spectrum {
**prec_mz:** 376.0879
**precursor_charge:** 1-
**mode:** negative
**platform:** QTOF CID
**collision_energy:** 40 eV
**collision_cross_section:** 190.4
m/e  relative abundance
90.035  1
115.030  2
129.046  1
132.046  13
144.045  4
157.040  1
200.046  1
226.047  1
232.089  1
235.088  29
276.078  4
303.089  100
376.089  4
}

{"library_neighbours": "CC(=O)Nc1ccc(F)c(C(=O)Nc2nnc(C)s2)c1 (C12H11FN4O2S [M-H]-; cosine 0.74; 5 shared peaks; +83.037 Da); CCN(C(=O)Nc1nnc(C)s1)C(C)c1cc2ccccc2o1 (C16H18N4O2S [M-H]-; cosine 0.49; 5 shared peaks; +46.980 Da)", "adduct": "[M-H]-", "formula": "C19H15N5O2S", "smiles": "Cc1nnc(NC(=O)c2cc(C3CC3)nc3onc(-c4ccccc4)c23)s1"}
